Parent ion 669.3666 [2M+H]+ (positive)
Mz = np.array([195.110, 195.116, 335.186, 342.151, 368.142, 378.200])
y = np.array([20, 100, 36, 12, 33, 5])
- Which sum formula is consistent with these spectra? C20H22N4O
- Connectivity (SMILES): c1ccc(C(NC(=O)c2cn(CC)nn2)c2ccccc2C)c(C)c1
- Instrument: Bruker timsTOF Pro 2
- CE: 20 eV
- Collision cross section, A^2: 254.7
